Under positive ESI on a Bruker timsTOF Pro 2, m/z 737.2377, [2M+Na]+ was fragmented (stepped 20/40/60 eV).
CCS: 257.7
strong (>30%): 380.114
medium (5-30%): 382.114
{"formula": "C16H23NO6S", "fragments": "380.114 C16H23NNaO6S+", "rdbe": "6"}
